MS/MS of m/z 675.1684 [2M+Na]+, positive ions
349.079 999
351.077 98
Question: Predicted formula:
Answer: C18H15FN2OS
Question: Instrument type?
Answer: Bruker timsTOF Pro 2
Question: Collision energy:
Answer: 40 eV
Question: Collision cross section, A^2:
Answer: 244.6
